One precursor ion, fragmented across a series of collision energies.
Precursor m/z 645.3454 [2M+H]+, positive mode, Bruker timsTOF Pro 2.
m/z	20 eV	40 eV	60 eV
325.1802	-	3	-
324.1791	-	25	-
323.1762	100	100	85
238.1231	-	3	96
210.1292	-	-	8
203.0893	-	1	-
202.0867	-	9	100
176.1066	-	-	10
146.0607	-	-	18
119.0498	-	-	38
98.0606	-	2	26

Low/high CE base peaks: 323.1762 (C20H23N2O2+) / 202.0867 (C12H12NO2+).
Molecular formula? C20H22N2O2
Structure, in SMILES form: CCc1cccc(NC(=O)c2ccc(CN3CCCC3=O)cc2)c1
